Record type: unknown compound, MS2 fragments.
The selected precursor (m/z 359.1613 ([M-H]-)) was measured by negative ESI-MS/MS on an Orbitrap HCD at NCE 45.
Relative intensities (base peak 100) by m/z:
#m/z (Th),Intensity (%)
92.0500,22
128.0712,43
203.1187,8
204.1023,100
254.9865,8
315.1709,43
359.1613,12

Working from [M-H]-: M = 359.1613 + 1.0073 = 360.1686 Da.
Even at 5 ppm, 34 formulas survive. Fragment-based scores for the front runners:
C19H24N2O5 +0.2 ppm, 96%
C12H24N8O3S -1.8 ppm, 96%
C14H25ClN6O3 +2.5 ppm, 96%
C13H25N6O4P +3.0 ppm, 96%
Equal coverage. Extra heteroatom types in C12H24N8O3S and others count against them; C19H24N2O5 stands (+0.2 ppm, RDBE 9).
Fragment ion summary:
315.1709 C18H23N2O3-, loss of carbon dioxide (CO2)
204.1023 C12H14NO2-, loss of C7H9NO3
203.1187 C12H15N2O-, loss of C7H8O4
128.0712 C6H10NO2-, loss of C13H13NO3
92.0500 C6H6N-, loss of C13H17NO5
For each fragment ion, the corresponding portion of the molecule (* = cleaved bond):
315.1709 *C1CCN(C(=O)c2ccc(NC(=O)C3CCCOC3)cc2)CC1
204.1023 *c1ccc(NC(=O)C2CCCOC2)cc1
203.1187 *Nc1ccc(C(=O)N2CCC(*)CC2)cc1
92.0500 *Nc1ccc(*)cc1
In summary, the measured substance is O=C(O)C1CCN(C(=O)c2ccc(NC(=O)C3CCCOC3)cc2)CC1, of composition C19H24N2O5.
